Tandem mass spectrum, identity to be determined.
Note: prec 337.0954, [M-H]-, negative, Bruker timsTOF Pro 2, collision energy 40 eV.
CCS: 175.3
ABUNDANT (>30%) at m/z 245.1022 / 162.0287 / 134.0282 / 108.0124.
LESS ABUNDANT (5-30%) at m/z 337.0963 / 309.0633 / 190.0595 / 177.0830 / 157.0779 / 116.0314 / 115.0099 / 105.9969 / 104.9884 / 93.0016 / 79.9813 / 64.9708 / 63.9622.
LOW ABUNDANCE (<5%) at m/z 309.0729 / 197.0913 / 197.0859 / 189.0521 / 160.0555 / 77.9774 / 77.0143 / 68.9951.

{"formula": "C12H17F3N4O2S", "smiles": "CCS(=O)(=O)NC1CCN(c2ccc(C(F)(F)F)nn2)CC1"}
